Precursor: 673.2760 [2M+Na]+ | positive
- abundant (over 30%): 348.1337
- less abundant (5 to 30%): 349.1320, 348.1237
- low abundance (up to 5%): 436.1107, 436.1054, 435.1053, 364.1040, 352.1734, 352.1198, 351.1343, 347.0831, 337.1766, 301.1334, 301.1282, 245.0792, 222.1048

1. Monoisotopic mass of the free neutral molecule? 325.1426
2. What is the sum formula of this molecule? C18H19N3O3
3. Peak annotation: 222.1048 C14H12N3+
4. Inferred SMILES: Cc1cccc2c(O)c(C(=O)N3CCCC4C(=O)NCC43)cnc12
5. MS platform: Bruker timsTOF Pro 2
6. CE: 40 eV
7. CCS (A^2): 249.6
